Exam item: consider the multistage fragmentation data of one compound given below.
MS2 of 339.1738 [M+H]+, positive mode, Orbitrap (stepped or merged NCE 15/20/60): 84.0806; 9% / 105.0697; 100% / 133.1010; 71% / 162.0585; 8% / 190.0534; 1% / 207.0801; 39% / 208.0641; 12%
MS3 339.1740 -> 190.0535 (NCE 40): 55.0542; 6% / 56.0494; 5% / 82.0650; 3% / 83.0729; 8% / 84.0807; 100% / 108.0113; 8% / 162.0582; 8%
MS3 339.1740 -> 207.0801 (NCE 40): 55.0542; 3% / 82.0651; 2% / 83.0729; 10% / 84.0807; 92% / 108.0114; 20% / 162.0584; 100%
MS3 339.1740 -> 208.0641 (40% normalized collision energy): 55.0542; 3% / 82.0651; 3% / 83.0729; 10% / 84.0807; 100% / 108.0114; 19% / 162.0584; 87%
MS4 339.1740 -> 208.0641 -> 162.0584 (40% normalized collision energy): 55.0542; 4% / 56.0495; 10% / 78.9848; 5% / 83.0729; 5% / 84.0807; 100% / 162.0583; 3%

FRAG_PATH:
C17H27N2O3S+ -(C10H15N)-> C7H12NO3S+
1. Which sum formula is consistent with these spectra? C17H26N2O3S
2. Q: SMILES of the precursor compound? CCC(NC(=O)C1CCCN(S(C)(=O)=O)C1)c1ccc(C)cc1
